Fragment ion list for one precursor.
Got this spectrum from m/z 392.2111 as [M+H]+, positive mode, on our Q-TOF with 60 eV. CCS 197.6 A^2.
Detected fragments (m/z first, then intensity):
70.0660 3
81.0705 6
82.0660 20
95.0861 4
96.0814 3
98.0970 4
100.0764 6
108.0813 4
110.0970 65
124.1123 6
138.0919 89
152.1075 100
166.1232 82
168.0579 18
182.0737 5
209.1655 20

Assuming [M+H]+, subtracting the adduct gives 392.2111 - 1.0073 = 391.2038 Da for the neutral.
Accurate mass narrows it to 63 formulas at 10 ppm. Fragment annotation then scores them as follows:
C19H29N5O2S -1.0 ppm, 100%
C16H27F2N5O4 +1.8 ppm, 100%
C21H30ClN3O2 +3.0 ppm, 100%
Fragment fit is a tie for C21H30ClN3O2 and C19H29N5O2S. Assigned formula C21H30ClN3O2 (+3.0 ppm, RDBE 8).
Key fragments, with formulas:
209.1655 C12H21N2O+, loss of C9H10ClNO
168.0579 C9H11ClN+, loss of C12H20N2O2
166.1232 C10H16NO+, loss of C11H15ClN2O
152.1075 C9H14NO+, loss of C12H17ClN2O
138.0919 C8H12NO+, loss of C13H19ClN2O
110.0970 C7H12N+, loss of C14H19ClN2O2
82.0660 C5H8N+, loss of C16H23ClN2O2
Explained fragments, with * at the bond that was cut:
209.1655 *C(C)N1CCC(N2CCCCC2=O)CC1
166.1232 *CCC(CC*)N1CCCCC1=O
110.0970 *C1CCN(C(*)C)CC1
82.0660 *C1CCN(*)CC1
Structure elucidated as Cc1cc(C)c(NC(=O)C(C)N2CCC(N3CCCCC3=O)CC2)c(Cl)c1; its formula is C21H30ClN3O2.
